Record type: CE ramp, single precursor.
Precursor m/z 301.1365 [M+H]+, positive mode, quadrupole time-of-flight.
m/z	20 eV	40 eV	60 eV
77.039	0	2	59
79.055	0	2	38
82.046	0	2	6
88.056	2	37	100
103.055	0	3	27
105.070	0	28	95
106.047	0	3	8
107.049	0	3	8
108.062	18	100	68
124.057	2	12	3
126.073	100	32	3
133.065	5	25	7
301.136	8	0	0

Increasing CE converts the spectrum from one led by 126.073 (C4H10F2NO+) to one led by 88.056 (C4H7FN+).
Neutral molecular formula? C14H18F2N2O3
Molecular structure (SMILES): C1c2ccccc2OCC1NC(=O)N(CCO)CC(F)F
